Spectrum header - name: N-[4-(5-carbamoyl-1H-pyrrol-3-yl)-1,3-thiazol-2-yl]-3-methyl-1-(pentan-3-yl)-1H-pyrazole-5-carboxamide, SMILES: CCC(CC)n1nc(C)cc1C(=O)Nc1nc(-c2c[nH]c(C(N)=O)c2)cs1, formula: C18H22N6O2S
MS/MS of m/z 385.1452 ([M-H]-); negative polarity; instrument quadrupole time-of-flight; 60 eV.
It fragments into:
81.047 586 C4H5N2-
89.015 53 C5HN2-
110.098 81
122.007 122
135.002 44
149.047 876
157.028 159
161.006 78
161.047 65
161.989 80
162.013 196 C7H4N3S-
162.997 225
187.993 999 C8H2N3OS-
190.009 468 C8H4N3OS-
215.988 504 C9H2N3O2S-
219.125 832
